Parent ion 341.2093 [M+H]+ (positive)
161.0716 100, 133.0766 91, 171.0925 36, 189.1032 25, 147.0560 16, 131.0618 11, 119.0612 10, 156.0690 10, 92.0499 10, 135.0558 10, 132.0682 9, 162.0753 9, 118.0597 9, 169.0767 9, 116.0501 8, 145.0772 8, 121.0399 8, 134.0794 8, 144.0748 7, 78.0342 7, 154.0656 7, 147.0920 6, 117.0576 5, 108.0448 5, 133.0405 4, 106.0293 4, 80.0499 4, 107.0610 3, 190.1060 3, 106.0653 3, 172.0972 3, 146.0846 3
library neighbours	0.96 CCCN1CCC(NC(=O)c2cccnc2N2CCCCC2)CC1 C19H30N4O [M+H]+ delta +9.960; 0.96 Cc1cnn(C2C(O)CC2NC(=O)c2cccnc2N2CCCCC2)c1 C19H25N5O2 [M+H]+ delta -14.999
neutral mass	340.2012
formula	C18H24N6O
smiles	O=C(c1cccnc1N1CCCCC1)N1CCCC(n2ccnn2)C1
instrument	Bruker timsTOF Pro 2
collision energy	60 eV
ccs	174.3
